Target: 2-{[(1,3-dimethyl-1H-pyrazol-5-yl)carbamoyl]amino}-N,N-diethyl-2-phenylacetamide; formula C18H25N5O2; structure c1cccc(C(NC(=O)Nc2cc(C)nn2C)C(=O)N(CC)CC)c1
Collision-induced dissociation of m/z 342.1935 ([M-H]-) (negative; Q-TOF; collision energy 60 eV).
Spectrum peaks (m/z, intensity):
(95.049,100) (102.037,4)
(108.054,2) (108.057,9)
(110.073,57)
CCS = 192.1
